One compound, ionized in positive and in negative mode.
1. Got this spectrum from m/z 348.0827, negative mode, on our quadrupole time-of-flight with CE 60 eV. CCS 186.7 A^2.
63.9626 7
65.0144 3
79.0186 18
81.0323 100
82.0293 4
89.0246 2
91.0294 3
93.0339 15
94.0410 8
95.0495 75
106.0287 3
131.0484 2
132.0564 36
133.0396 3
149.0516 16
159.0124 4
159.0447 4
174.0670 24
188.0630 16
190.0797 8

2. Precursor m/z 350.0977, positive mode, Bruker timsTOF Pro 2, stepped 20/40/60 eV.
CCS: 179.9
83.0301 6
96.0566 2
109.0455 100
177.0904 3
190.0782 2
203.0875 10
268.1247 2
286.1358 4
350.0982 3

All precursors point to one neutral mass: 349.0900 from 348.0827 as [M-H]-, 349.0904 from 350.0977 as [M+H]+.
Q: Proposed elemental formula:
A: C16H16FN3O3S
Q: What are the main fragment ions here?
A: from the [M+H]+ precursor, 109.0455 C7H6F+
Q: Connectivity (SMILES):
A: O=S(=O)(Nc1ccnn1Cc1ccc(F)cc1)c1cc(C)oc1C
